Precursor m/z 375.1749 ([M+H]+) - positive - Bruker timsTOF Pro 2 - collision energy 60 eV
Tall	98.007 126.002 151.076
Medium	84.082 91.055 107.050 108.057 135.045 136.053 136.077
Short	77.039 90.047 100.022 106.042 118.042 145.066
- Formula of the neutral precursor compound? C20H26N2O3S
- SMILES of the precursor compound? COc1ccc(CCC2CCCCN2C(=O)c2cnc(C)s2)cc1OC
